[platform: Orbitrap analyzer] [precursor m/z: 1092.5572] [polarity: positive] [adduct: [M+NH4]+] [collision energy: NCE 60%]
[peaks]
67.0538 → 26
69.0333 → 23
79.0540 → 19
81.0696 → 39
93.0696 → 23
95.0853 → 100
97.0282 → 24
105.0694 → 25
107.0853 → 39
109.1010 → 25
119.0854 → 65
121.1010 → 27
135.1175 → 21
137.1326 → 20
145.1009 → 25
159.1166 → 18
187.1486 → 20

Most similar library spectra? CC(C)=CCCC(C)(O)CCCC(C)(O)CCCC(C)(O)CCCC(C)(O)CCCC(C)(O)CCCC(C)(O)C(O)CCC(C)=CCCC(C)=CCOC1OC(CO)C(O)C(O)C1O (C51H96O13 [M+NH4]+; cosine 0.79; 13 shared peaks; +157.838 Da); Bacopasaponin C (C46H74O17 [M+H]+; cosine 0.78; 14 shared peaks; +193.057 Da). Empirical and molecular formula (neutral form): C52H82O23. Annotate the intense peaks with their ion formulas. 97.0282 C5H5O2+, 81.0696 C6H9+, 67.0538 C5H7+. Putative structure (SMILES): CC1(C)CCC2(C(=O)OC3OC(CO)C(O)C(O)C3O)C(O)CC3(C)C(=CCC4C5(C)CCC(OC6OC(C(=O)O)C(OC7OCC(O)C(O)C7O)C(OC7OCC(O)(CO)C7O)C6O)C(C)(C)C5CCC43C)C2C1.
